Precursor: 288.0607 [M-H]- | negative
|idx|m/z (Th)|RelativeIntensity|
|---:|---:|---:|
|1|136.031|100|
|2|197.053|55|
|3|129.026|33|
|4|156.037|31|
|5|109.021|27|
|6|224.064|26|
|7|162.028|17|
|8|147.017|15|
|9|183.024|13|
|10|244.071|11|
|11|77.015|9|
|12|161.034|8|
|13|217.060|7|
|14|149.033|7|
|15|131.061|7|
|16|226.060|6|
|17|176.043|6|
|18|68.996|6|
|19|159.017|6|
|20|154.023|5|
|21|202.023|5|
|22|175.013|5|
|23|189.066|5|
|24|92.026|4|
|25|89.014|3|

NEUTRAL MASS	289.0674
CANDIDATE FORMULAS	C7H20N3O3PS2 (-1.4 ppm), C11H10F3N3O3 (+1.9 ppm), C9H21ClNO3PS (+4.0 ppm), C13H17ClFNOS (-8.2 ppm), C8H19NO6S2 (+9.0 ppm); 42 CHNOPSFCl formulas within 10 ppm
FORMULA	C11H10F3N3O3
PRECURSOR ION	C11H9F3N3O3-
FRAGMENTS	197.053 C9H7F2N2O-, 136.031 C6H3FN3-, 129.026 C5H3F2N2-
SMILES	O=C(O)C1CC1C(=O)NCc1nccc(C(F)(F)F)n1
INSTRUMENT	Bruker timsTOF Pro 2
COLLISION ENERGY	40 eV
CCS	162.9
